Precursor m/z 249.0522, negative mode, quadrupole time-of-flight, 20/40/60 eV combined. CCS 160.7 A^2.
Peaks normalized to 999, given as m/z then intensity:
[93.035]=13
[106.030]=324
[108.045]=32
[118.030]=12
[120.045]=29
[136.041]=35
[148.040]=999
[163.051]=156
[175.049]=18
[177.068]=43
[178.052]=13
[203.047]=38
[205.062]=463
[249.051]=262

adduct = [M-H]-
neutral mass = 250.0590
precursor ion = C11H9N2O5-
fragments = 205.062 C10H9N2O3-; 177.068 C9H9N2O2-; 163.051 C8H7N2O2-; 148.040 C8H6NO2-; 106.030 C6H4NO-
neutral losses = CO2 (carbon dioxide) to 205.062
formula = C11H10N2O5
rdbe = 8
groups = carboxylic acid, amide, lactam, benzene ring
smiles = O=C(O)CNC(=O)c1ccc2c(c1)NC(=O)CO2
